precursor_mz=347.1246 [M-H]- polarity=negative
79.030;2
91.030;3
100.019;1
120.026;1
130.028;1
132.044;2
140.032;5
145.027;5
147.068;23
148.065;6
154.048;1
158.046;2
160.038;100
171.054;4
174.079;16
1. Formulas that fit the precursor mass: C26H17F (+1.3 ppm), C23H18F2O (-2.0 ppm), C16H15F3N6 (+2.4 ppm), C9H23F2N6O2PS (+2.8 ppm), C13H16N8O4 (+7.0 ppm); 84 CHNOPSFCl formulas within 10 ppm
2. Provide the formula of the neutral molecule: C16H15F3N6
3. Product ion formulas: 174.079 C8H8N5-; 160.038 C7H5F3N-; 147.068 C7H7N4-
4. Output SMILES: c1cc(N2CC(Nc3ncnc4c3cnn4C)C2)ccc1C(F)(F)F
5. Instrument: Bruker timsTOF Pro 2
6. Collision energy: 40 eV
7. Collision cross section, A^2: 182.9
